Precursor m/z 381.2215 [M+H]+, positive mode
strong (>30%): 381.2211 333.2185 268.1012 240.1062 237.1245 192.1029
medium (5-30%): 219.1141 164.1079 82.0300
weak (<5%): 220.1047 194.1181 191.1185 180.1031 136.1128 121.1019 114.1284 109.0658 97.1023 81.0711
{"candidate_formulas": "C20H30ClFN4 (-0.2 ppm), C15H27F3N6O2 (-1.4 ppm), C20H32N2O3S (+2.3 ppm); 49 CHNOPSFCl formulas within 10 ppm", "formula": "C20H32N2O3S", "fragments": "333.2185 C19H29N2O3+, 268.1012 C13H18NO3S+, 240.1062 C12H18NO2S+, 237.1245 C12H17N2O3+, 219.1141 C12H15N2O2+, 192.1029 C11H14NO2+, 164.1079 C10H14NO+, 82.0300 C4H4NO+", "smiles": "CSCCC(C(=O)NC1CCCCCC1)N1C(=O)C2CCCCC2C1=O", "instrument": "Bruker timsTOF Pro 2", "collision_energy": "20/40/60 eV combined", "ccs": "194.4"}
